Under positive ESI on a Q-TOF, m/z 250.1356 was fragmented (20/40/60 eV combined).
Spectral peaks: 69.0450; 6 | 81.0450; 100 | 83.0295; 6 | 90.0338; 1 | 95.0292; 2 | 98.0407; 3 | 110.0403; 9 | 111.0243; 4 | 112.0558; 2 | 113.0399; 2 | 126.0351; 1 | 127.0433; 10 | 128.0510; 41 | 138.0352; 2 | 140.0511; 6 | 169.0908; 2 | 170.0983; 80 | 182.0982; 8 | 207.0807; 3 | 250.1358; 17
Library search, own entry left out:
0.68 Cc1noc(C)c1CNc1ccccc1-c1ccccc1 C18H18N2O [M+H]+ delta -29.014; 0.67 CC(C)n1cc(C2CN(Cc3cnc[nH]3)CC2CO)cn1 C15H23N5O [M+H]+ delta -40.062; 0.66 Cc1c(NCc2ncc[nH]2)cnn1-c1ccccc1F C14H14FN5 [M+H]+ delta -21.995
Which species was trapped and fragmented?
[M+H]+
Candidate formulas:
C13H16FN3O (+2.3 ppm), C11H21FNO2P (-4.3 ppm), C16H15N3 (+6.9 ppm); 10 CHNOPSFCl formulas within 10 ppm
Molecular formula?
C13H16FN3O
Number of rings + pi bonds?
7
Write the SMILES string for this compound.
c1cnc(CNc2ccc(F)cc2OCCC)[nH]1
